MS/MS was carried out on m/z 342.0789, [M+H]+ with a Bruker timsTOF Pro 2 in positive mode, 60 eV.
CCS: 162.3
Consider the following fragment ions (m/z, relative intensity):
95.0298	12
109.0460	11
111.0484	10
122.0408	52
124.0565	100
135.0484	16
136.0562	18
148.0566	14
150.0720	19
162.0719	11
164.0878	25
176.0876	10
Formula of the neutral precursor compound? C13H15F4NO3S. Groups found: sulfone; alcohol; aniline nitrogen; benzene ring; piperidine; trifluoromethyl; aryl fluoride. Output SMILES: O=S(=O)(c1cc(F)ccc1N1CCCC(CO)C1)C(F)(F)F. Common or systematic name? [1-(4-fluoro-2-trifluoromethanesulfonylphenyl)piperidin-3-yl]methanol.
